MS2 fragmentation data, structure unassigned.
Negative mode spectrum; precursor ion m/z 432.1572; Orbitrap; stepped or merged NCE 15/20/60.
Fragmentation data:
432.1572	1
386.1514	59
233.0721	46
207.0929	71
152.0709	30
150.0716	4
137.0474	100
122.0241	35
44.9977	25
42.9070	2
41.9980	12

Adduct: [M+HCOO]-
Formula: C20H22FN3O4
Smiles: COc1cccc(NC(=O)NCC2CC(=O)N(c3ccc(F)cc3)C2)c1OC
